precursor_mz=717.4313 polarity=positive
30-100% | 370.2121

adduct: [2M+Na]+
formula: C19H29N3O3
instrument: Bruker timsTOF Pro 2
collision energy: 40 eV
ccs: 276.5
